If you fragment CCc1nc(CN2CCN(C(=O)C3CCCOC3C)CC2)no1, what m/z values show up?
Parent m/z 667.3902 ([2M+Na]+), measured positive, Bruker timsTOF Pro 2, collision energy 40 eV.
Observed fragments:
| m/z | rel. int. |
|---|---|
| 99.092 | 9 |
| 127.088 | 5 |
| 225.161 | 73 |
| 289.163 | 17 |
| 345.191 | 100 |
